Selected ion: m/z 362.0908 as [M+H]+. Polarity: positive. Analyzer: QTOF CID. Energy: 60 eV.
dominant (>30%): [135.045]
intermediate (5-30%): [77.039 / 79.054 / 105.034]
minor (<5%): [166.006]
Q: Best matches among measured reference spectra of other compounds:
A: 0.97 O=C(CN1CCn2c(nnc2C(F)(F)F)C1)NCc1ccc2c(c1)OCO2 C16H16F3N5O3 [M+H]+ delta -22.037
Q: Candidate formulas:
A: C17H16ClN3O4 (+1.6 ppm), C8H12F5N9S (-5.9 ppm), C21H16NO3P (-9.0 ppm); 111 CHNOPSFCl formulas within 10 ppm
Q: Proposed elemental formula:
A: C17H16ClN3O4
Q: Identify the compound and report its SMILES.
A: NC(=O)c1cc(Cl)ccc1NCC(=O)NCc1ccc2c(c1)OCO2
Q: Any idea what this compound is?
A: 2-[({[(1,3-dioxaindan-5-yl)methyl]carbamoyl}methyl)amino]-5-chlorobenzamide
